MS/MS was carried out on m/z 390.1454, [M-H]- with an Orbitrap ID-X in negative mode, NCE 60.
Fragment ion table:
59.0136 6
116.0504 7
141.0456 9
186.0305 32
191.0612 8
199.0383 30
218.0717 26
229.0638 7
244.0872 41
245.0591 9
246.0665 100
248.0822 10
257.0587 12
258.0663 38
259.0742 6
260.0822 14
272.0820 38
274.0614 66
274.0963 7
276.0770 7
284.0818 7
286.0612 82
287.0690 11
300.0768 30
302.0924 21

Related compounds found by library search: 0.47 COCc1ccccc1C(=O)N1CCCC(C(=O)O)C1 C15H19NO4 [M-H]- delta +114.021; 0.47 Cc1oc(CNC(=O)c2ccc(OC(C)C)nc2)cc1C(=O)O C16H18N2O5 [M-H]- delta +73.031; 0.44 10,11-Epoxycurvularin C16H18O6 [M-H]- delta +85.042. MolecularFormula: C22H21N3O4. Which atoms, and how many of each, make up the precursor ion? C22H20N3O4-. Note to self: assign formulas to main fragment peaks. 274.0963 C14H14N2O4-; 116.0504 C8H6N-. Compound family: Benzodiazines. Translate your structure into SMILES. C#Cc1cccc(Nc2ncnc3cc4c(cc23)OCCOCCOCCO4)c1. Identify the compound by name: Icotinib.
